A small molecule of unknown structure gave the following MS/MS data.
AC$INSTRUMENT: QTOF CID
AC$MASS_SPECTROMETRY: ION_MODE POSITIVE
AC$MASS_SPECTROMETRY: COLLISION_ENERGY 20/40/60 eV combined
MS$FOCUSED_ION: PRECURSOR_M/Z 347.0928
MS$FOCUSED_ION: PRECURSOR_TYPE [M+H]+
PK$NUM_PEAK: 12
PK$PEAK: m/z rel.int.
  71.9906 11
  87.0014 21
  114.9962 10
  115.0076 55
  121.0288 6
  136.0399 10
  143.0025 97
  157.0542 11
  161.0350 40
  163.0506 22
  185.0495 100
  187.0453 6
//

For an [M+H]+ ion, the uncharged species has mass 347.0928 - 1.0073 = 346.0855 Da.
We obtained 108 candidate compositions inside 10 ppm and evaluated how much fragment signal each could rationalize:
C9H17F3N6OS2 -0.6 ppm, 100%
C11H15FN6O4S -1.2 ppm, 100%
C14H14N6O3S +2.1 ppm, 100%
C12H19N4O4PS -2.7 ppm, 100%
C13H19ClN4O3S -3.2 ppm, 100%
Tied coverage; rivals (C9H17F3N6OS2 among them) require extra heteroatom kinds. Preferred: C14H14N6O3S, +2.1 ppm, RDBE 11.
Fragment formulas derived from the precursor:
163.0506 C8H7N2O2+, loss of C6H8N4OS
161.0350 C8H5N2O2+, loss of C6H10N4OS
157.0542 C5H9N4S+, loss of C9H6N2O3
115.0076 C2H3N4S+, loss of C12H12N2O3
114.9962 C3H3N2OS+, loss of C11H12N4O2
87.0014 C2H3N2S+, loss of C12H12N4O3
The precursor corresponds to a C14H14N6O3S species with structure CC(C)n1nnnc1SCc1nc(-c2ccc3c(c2)OCO3)no1.
